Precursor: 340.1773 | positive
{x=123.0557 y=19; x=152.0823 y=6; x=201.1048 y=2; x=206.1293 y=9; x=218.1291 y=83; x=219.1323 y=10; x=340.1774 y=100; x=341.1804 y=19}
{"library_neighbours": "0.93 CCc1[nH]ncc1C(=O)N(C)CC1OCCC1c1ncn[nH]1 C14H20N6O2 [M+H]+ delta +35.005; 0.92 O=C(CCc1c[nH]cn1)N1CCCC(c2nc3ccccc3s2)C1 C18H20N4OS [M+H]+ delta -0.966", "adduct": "[M+H]+", "candidate_formulas": "C18H21N5O2 (+1.5 ppm), C15H22FN5O3 (-1.9 ppm), C11H26FN7S2 (+7.4 ppm), C15H25N5O2S (-8.5 ppm), C16H31Cl2NO2 (-9.3 ppm); 34 CHNOPSFCl formulas within 10 ppm", "formula": "C18H21N5O2", "precursor_ion": "C18H22N5O2+", "fragments": "218.1291 C12H16N3O+, 206.1293 C11H16N3O+, 123.0557 C6H7N2O+", "groups": "amide; benzene ring; piperidine; imidazole; pyrazole", "smiles": "[nH]1c(=O)n(C2CCN(C(=O)c3cc(CC)n[nH]3)CC2)c2ccccc12", "instrument": "Bruker timsTOF Pro 2", "collision_energy": "20 eV", "ccs": "184.1"}
